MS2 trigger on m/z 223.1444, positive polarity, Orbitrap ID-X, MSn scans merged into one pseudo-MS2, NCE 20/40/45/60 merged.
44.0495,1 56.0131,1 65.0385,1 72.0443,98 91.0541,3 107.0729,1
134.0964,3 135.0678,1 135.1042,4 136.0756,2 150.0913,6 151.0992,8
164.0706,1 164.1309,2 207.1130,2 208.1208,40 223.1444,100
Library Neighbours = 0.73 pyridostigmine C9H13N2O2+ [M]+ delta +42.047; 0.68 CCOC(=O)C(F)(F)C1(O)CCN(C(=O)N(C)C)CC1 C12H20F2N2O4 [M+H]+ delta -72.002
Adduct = [M]+
Formula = C12H19N2O2+
Class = Phenoxy compounds
Name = Neostigmine
Smiles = CN(C)C(=O)Oc1cccc([N+](C)(C)C)c1
